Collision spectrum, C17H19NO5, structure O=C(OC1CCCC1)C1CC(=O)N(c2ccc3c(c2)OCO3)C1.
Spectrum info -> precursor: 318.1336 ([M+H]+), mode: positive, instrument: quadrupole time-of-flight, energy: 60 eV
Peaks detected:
+++ (over 30%)	150.0560	120.0455	118.0663	92.0505
++ (5 to 30%)	174.0561	164.0719	163.0272	146.0609	137.0476	122.0372	121.0295	117.0585	113.0243	93.0345	91.0555
+ (up to 5%)	192.0662	120.0815	108.0452	85.0293	80.0511
CCS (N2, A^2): 178.8
